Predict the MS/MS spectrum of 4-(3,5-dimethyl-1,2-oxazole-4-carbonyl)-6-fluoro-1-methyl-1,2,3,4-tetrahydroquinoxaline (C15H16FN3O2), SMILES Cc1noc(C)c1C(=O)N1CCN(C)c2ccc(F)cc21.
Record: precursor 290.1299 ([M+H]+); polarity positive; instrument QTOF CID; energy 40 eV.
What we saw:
strong (>30%): 82.0290 [C4H4NO+] 124.0566 [C7H7FN+] 150.0598 [C8H7FN2+] 164.0753 [C9H9FN2+] 165.0830 [C9H10FN2+]
medium (5-30%): 84.0445 [C4H6NO+] 97.0457 [C6H6F+] 124.0405 [C6H6NO2+] 145.0760 [C9H9N2+] 149.0518 [C8H6FN2+] 188.0750 [C11H9FN2+] 201.0822 [C12H10FN2+] 202.0891 203.0983 [C12H12FN2+] 230.0861 [C13H11FN2O+] 231.0925 [C13H12FN2O+]
CCS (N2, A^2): 162.8
